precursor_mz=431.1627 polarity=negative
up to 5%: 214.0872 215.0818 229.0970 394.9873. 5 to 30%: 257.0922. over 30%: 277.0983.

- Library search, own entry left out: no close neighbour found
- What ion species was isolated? [M+HCOO]-
- Which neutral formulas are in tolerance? C21H23FN2O4 (+0.8 ppm), C14H23FN8O2S (-1.0 ppm), C16H24ClFN6O2 (+3.0 ppm), C13H30N4O5S2 (-3.3 ppm), C21H26N2O3S (-5.0 ppm); 49 CHNOPSFCl formulas within 5 ppm
- What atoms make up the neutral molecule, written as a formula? C21H23FN2O4
- What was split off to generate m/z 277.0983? C5H11FO4
- Molecular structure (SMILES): CC(NC(=O)C(Cc1ccccc1)NC(=O)OCc1ccccc1)C(=O)CF
- MS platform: Orbitrap ID-X
- Which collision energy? NCE 20
